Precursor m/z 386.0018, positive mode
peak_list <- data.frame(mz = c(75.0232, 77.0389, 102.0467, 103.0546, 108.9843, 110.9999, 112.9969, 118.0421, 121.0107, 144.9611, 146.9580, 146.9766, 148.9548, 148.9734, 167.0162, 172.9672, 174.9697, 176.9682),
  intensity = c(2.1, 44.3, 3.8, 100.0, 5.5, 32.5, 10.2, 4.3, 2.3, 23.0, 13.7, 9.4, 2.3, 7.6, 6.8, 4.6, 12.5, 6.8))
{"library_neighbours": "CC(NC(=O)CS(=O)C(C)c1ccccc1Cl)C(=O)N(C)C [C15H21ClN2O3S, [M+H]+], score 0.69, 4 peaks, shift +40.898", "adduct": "[M+H]+", "neutral_mass": "384.9942", "candidate_formulas": "C16H13Cl2NO4S (+0.8 ppm), C13H7NO13 (+7.2 ppm), C15H4FN5O5S (+7.3 ppm); 172 CHNOPSFCl formulas within 10 ppm", "formula": "C16H13Cl2NO4S", "fragments": "174.9697 C7H5Cl2O+; 144.9611 C6H3Cl2+; 110.9999 C6H4Cl+; 103.0546 C8H7+; 77.0389 C6H5+", "groups": "amide, sulfone, benzene ring, aryl chloride", "smiles": "O=C(COc1ccc(Cl)cc1Cl)NC1CS(=O)(=O)c2ccccc21", "instrument": "Bruker timsTOF Pro 2", "collision_energy": "60 eV", "ccs": "182.1"}
